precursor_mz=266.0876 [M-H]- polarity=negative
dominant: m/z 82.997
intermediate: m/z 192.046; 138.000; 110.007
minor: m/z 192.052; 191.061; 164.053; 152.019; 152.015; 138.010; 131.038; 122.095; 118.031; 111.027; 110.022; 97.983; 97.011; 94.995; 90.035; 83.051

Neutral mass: 267.0929. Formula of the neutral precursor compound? C13H17NO3S. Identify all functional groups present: carboxylic acid, amide, piperidine, thiophene. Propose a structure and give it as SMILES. O=C(O)CCC1CCCN(C(=O)c2ccsc2)C1. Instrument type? Bruker timsTOF Pro 2. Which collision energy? 60 eV. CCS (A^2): 163.4.
